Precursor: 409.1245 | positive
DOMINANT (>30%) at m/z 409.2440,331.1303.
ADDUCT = [M+H]+
NEUTRAL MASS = 408.1177
FORMULA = C19H24N2O4S2
SMILES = CC(C)CS(=O)(=O)Nc1ccc2c(c1)CCCN2S(=O)(=O)c1ccccc1
INSTRUMENT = Orbitrap ID-X
COLLISION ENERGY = NCE 20%
